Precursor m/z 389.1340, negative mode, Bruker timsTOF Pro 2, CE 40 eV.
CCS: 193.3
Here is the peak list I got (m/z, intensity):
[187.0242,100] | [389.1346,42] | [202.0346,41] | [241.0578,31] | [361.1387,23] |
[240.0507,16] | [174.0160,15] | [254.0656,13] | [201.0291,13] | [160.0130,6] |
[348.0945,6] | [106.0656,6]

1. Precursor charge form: [M-H]-
2. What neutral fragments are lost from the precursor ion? CO (carbon monoxide) to 361.1387
3. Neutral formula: C18H17F3N6O
4. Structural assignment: Cc1ccc(N2CCCC(Nc3cc(C(F)(F)F)nc4ncnn34)C2=O)cc1
5. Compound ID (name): 1-(4-methylphenyl)-3-{[5-(trifluoromethyl)-[1,2,4]triazolo[1,5-a]pyrimidin-7-yl]amino}piperidin-2-one
